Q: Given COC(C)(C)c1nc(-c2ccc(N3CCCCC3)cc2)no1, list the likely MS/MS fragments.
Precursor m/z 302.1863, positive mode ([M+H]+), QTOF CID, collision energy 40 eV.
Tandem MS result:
mz,intensity
302.1868,293
272.1398,60
271.1680,56
270.1604,58
246.1241,437
203.1197,65
187.1233,999
174.0668,95
131.0606,892
73.0654,58
Ion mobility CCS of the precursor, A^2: 183.3
